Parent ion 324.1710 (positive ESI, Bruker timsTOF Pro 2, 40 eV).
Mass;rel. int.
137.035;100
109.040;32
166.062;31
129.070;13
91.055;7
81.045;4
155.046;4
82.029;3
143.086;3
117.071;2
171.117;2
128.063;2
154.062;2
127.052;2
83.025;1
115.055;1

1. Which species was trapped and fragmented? [M+H]+
2. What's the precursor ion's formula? C19H22N3O2+
3. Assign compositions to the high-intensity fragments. 166.062 C7H8N3O2+, 137.035 C6H5N2O2+, 109.040 C5H5N2O+
4. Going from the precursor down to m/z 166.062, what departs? C12H14
5. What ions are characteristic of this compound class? 91.055 = benzyl/tropylium
6. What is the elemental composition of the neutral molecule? C19H21N3O2
7. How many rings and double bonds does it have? 11
8. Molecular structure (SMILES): COc1ccc(C(=O)N2CC3(CCCC3)C2c2ccccc2)nn1
